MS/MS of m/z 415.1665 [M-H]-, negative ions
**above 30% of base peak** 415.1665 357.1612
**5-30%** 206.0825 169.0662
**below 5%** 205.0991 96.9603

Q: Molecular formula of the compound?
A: C25H24N2O4
Q: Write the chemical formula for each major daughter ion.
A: 357.1612 C23H21N2O2-; 169.0662 C12H9O-
Q: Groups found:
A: amide, benzene ring, morpholine
Q: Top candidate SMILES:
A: O=C(COc1ccc(-c2ccccc2)cc1)Nc1ccc(C(=O)N2CCOCC2)cc1
Q: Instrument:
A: Orbitrap ID-X
Q: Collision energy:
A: 20% (normalized)
